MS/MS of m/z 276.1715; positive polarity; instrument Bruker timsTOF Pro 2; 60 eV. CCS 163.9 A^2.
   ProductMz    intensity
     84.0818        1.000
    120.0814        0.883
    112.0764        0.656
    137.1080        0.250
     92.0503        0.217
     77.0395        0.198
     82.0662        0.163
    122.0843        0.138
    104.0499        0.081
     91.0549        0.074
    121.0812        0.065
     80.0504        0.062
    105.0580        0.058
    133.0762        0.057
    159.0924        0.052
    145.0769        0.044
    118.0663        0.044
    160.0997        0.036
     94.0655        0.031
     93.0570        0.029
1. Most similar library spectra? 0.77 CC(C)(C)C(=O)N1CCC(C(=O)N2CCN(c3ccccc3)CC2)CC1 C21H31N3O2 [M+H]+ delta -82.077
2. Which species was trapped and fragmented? [M+H]+
3. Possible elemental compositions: C12H22FN3O3 (-1.1 ppm), C15H21N3O2 (+3.1 ppm), C10H21F4N3O (+7.8 ppm), C12H25N3O2S (-9.2 ppm); 9 CHNOPSFCl formulas within 10 ppm
4. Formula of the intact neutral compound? C15H21N3O2
5. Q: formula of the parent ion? C15H22N3O2+
6. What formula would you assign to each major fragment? 137.1080 C8H13N2+, 122.0843 C7H10N2+, 120.0814 C8H10N+, 112.0764 C6H10NO+, 92.0503 C6H6N+, 84.0818 C5H10N+, 82.0662 C5H8N+, 77.0395 C6H5+
7. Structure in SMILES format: CCc1ccc(C)nc1NC(=O)C1CCCC(=O)N1C
